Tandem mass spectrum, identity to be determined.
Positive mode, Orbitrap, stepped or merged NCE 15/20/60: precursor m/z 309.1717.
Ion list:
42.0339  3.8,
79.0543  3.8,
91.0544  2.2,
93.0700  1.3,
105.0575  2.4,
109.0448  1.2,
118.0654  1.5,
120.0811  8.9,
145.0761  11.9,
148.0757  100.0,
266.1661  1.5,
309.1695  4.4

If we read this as [M+H]+, the neutral should be 309.1717 - 1.0073 = 308.1644 Da.
Exam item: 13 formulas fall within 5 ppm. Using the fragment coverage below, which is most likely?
C15H21FN4O2 -1.4 ppm, 100%
C18H20N4O +2.3 ppm, 99%
C16H25N2O2P -3.1 ppm, 99%
Candidate C18H20N4O preferred (+2.3 ppm, RDBE 11); candidates such as C15H21FN4O2 achieve the same coverage only with more heteroatom kinds.
Assigned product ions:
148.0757 C9H10NO+, loss of C9H11N3
145.0761 C9H9N2+, loss of C9H12N2O
120.0811 C8H10N+, loss of C10H11N3O
79.0543 C6H7+, loss of C12H14N4O
42.0339 C2H4N+, loss of C16H17N3O
Q: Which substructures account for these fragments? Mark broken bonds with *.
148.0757 *C(=O)c1ccc(N(C)C)cc1
145.0761 *Cc1nn(C)c2ccccc12
120.0811 *c1ccc(N(C)C)cc1
79.0543 *c1ccc(*)cc1
The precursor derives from 4-(DIMETHYLAMINO)-N-[(1-METHYL-1H-INDAZOL-3-YL)METHYL]BENZAMIDE (C18H20N4O), SMILES CN(C)c1ccc(C(=O)NCc2nn(C)c3ccccc23)cc1.
